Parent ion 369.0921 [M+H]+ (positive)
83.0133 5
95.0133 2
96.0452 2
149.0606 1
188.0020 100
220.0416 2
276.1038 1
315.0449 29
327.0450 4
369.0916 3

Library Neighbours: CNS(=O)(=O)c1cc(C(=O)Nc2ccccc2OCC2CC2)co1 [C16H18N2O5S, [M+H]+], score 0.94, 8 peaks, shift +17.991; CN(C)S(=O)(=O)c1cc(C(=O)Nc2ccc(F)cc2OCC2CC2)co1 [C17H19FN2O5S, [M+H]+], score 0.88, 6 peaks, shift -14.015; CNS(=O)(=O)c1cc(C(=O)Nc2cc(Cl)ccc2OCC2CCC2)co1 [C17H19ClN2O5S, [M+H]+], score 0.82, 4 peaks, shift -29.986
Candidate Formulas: C16H17FN2O5S (+1.6 ppm), C15H20Cl2F2N2O2 (-5.9 ppm), C17H18FO6P (+6.3 ppm), C12H19ClFN4O4P (+8.6 ppm); 153 CHNOPSFCl formulas within 10 ppm
Formula: C16H17FN2O5S
Rdbe: 9
Smiles: CNS(=O)(=O)c1cc(C(=O)Nc2cc(F)ccc2OCC2CC2)co1
Instrument: Bruker timsTOF Pro 2
Collision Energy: stepped 20/40/60 eV
Ccs: 187.8
